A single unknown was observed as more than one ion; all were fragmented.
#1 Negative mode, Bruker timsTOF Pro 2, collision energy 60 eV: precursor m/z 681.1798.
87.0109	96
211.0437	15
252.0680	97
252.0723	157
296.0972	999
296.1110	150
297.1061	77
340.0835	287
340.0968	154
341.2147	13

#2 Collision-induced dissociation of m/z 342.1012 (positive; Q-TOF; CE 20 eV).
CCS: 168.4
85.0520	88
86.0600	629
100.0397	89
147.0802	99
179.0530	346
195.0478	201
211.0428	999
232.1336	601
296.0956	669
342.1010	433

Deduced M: 341.0935 from 681.1798 as [2M-H]-, 341.0939 from 342.1012 as [M+H]+.
1. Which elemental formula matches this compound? C15H19NO6S
2. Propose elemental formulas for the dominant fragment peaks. from the [2M-H]- precursor, 296.0972 C14H18NO4S-
3. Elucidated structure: CC1(C)Cc2cccc(S(=O)(=O)N3CCOC(C(=O)O)C3)c2O1
